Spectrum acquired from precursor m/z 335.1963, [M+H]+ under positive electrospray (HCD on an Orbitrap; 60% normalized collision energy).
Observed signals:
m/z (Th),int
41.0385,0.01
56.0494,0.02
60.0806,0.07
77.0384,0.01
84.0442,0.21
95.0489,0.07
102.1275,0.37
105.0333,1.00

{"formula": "C18H26N2O4", "fragments": "105.0333 C7H5O+; 102.1275 C6H16N+; 95.0489 C6H7O+; 84.0442 C4H6NO+; 60.0806 C3H10N+", "diagnostic_ions": "105.0333 = benzoyl", "rdbe": "7", "class": "Organic acids and derivatives > Carboxylic acids and derivatives > Amino acids, peptides, and analogues", "smiles": "CCCN(CCC)C(=O)C(CCC(=O)O)NC(=O)c1ccccc1", "name": "proglumide"}
